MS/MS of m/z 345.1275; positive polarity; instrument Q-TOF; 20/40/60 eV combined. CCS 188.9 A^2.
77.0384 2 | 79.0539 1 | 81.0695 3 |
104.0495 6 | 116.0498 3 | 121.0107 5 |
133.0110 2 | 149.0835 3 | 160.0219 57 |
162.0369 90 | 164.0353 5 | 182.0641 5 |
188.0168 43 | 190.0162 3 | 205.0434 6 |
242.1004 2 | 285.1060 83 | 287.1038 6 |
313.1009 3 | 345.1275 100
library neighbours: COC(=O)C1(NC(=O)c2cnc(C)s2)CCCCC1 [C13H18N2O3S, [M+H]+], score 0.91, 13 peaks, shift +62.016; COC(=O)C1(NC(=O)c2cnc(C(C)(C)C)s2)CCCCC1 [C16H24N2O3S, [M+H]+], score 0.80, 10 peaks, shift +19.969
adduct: [M+H]+
formula: C18H20N2O3S
fragments: 285.1060 C16H17N2OS+, 205.0434 C10H9N2OS+, 188.0168 C10H6NOS+, 162.0369 C9H8NS+, 160.0219 C9H6NS+
smiles: COC(=O)C1(NC(=O)c2cnc(-c3ccccc3)s2)CCCCC1
